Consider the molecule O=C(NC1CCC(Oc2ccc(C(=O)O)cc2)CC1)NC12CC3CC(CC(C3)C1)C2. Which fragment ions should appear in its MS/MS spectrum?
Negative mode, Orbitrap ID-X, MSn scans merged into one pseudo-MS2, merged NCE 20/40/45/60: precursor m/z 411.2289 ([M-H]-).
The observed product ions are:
65.0395/8 [C5H5-] 92.0266/4 [C6H4O-] 93.0344/100 [C6H5O-] 137.0242/11 [C7H5O3-] 234.1129/5 [C13H16NO3-] 411.2273/41 [C24H31N2O4-]
